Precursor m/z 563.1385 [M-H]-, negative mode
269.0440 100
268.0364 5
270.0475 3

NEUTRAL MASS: 564.1479
FORMULA: C26H28O14
PRECURSOR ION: C26H27O14-
SMILES: O=c1cc(-c2ccc(O)cc2)oc2cc(OC3OC(CO)C(O)C(O)C3OC3OCC(O)(CO)C3O)cc(O)c12
NAME: apiin
REPORTED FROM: Petroselinum crispum, Linum salsoloides, Limonium axillare, Lens culinaris and others
INSTRUMENT: Orbitrap ID-X
COLLISION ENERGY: NCE 45
